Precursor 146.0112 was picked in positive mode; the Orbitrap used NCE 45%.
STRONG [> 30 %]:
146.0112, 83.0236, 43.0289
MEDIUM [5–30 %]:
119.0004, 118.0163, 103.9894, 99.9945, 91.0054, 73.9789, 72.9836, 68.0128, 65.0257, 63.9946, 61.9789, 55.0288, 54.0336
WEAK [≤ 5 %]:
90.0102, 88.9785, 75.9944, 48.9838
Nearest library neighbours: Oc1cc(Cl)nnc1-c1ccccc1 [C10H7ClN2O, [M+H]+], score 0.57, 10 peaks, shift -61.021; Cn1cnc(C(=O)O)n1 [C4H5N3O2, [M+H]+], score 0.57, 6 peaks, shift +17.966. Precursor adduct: [M+H]+. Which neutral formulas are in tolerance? C4H4ClN3O (-2.5 ppm). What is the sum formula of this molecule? C4H4ClN3O. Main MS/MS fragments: 118.0163 C3H5ClN3+. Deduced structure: Nc1n[nH]c(Cl)cc1=O. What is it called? 3-Amino-6-chloropyridazin-4-ol.
